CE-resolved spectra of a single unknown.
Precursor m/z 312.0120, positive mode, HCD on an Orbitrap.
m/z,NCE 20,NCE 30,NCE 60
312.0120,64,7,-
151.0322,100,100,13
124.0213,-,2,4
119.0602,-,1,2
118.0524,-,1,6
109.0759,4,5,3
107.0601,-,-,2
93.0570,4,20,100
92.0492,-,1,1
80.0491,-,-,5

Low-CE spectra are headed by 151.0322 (C7H7N2S+); high-CE spectra are headed by 93.0570 (C6H7N+).
- Which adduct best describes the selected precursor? [M+H]+
- Product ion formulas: 151.0322 C7H7N2S+; 93.0570 C6H7N+
- Molecular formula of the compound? C13H11Cl2N3S
- Output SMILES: c1cc(CNC(=S)Nc2ccc(Cl)cc2Cl)ccn1
